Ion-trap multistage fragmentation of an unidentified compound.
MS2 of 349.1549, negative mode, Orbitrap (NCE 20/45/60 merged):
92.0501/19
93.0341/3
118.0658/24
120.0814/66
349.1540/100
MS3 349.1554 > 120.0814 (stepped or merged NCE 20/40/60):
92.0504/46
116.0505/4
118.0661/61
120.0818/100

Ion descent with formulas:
C21H21N2O3- -(C13H11NO3)-> C8H10N-
Which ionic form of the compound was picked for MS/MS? [M-H]-. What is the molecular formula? C21H22N2O3. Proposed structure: CCc1cccc2c1c(O)c(C(=O)N(CC)c1ccccc1)c(=O)n2C. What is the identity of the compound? Paquinimod.
